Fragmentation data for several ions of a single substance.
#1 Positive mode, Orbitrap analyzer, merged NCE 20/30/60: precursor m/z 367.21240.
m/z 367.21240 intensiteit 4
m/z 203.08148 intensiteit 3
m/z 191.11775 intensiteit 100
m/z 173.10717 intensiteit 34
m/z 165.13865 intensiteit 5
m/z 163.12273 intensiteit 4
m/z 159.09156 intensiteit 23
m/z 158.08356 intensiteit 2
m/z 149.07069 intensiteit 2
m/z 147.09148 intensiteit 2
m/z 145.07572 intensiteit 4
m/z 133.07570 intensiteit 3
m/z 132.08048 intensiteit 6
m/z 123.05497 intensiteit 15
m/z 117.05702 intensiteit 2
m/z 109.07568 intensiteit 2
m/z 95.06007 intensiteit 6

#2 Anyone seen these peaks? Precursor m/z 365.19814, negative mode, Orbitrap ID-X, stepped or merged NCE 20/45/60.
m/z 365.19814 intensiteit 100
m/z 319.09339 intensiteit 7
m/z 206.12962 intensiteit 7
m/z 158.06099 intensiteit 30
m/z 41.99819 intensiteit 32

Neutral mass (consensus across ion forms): 366.2051 from 367.21240 as [M+H]+, 366.2054 from 365.19814 as [M-H]-
Formula	C21H26N4O2
Fragments	from the [M-H]- precursor, 206.12962 C11H16N3O-, 158.06099 C10H8NO-, 41.99819 CNO-
Smiles	Cn1cc(C(=O)NCCC2C(=O)Nc3ccccc32)c(C2CCCCC2)n1
